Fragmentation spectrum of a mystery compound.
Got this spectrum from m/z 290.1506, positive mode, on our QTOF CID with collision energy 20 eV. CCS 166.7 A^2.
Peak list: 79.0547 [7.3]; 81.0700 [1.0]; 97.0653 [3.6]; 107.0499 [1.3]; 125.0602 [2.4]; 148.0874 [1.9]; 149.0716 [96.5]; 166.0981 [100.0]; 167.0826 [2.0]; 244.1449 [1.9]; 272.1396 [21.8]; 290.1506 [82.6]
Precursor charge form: [M+H]+. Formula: C15H19N3O3. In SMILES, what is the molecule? O=C(NC1CC(C(=O)O)C2CC12)c1cc2n(n1)CCCC2. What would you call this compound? rac-(1R,2R,4S,5S)-4-{4H,5H,6H,7H-pyrazolo[1,5-a]pyridine-2-amido}bicyclo[3.1.0]hexane-2-carboxylic acid.
